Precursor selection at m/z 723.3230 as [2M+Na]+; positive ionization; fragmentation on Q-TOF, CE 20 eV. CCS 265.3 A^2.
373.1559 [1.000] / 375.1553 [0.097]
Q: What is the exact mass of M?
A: 350.1664
Q: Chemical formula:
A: C18H26N2O3S
Q: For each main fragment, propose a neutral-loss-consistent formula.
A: 373.1559 C18H26N2NaO3S+
